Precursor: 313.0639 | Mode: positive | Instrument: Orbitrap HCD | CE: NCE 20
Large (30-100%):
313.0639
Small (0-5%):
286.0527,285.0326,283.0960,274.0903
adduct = [M+H]+
formula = C16H12N2O3S
fragments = 285.0326 C14H9N2O3S+
smiles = CCOc1ccc2cc(-c3csc(CC#N)n3)c(=O)oc2c1
name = [4-(7-ethoxy-2-oxo-2H-chromen-3-yl)-1,3-thiazol-2-yl]acetonitrile
